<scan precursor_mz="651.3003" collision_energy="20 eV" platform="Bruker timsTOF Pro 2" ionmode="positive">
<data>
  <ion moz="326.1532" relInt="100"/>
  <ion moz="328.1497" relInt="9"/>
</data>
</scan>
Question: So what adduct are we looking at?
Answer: [2M+H]+
Question: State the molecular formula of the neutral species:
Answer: C15H23N3O3S
Question: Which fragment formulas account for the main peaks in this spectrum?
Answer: 326.1532 C15H24N3O3S+
